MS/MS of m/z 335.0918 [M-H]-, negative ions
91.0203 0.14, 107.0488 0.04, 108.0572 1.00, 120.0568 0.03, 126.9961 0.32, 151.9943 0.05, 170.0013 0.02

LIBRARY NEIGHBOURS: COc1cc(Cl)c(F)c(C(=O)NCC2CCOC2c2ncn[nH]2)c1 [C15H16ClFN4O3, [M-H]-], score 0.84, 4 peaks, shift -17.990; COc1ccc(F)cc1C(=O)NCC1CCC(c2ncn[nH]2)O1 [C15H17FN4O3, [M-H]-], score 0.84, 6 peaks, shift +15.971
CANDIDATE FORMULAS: C15H17ClN4O3 (+0.5 ppm), C10H20ClF3N4OS (-2.3 ppm), C10H17FN6O4S (-7.5 ppm), C10H13N10O2P (+9.0 ppm); 94 CHNOPSFCl formulas within 10 ppm
FORMULA: C15H17ClN4O3
FRAGMENTS: 126.9961 C6H4ClO-; 120.0568 C6H6N3-; 108.0572 C5H6N3-; 107.0488 C7H7O-; 91.0203 C6H3O-
RDBE: 9
GROUPS: amide; methoxy; benzene ring; aryl chloride
NAME: 4-chloro-2-methoxy-N-{[(2S,3S)-2-(1H-1,2,4-triazol-5-yl)oxolan-3-yl]methyl}benzamide
SMILES: COc1cc(Cl)ccc1C(=O)NCC1CCOC1c1ncn[nH]1
INSTRUMENT: Bruker timsTOF Pro 2
COLLISION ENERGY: 60 eV
CCS: 175.6
